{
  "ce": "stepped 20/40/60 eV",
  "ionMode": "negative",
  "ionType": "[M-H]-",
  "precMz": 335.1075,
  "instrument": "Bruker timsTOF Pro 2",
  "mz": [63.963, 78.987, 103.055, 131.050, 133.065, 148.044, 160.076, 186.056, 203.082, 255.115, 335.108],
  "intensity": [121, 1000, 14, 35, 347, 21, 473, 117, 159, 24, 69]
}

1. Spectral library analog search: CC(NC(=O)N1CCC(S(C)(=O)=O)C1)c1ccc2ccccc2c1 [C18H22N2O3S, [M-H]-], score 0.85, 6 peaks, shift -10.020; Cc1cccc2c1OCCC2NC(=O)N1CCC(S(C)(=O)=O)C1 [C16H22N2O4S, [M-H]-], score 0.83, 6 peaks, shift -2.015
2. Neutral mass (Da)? 336.1144
3. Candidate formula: C16H20N2O4S
4. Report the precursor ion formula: C16H19N2O4S-
5. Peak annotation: 203.082 C11H11N2O2-; 186.056 C11H8NO2-; 160.076 C10H10NO-; 133.065 C9H9O-; 131.050 C9H7O-; 78.987 CH3O2S-; 63.963 O2S-
6. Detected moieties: sulfone, urea, benzene ring, pyrrolidine, furan
7. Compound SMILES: Cc1c(CNC(=O)N2CCC(S(C)(=O)=O)C2)oc2ccccc12
